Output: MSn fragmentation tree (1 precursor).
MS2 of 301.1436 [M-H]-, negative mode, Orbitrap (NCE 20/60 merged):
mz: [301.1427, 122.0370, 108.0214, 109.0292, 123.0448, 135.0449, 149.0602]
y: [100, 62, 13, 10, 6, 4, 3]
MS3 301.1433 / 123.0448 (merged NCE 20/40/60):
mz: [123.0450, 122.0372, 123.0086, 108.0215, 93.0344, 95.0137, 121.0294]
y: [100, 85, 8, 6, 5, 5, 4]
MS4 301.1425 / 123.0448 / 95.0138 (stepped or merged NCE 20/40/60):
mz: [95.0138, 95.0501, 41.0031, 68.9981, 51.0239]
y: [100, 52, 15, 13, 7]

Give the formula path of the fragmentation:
C18H21O4-, minus C11H14O2 gives C7H7O2-, minus C2H4 gives C5H3O2-
Formula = C18H22O4
Class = Lignans, neolignans and related compounds > Dibenzylbutane lignans
Smiles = CC(Cc1ccc(O)c(O)c1)C(C)Cc1ccc(O)c(O)c1
Name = Masoprocol
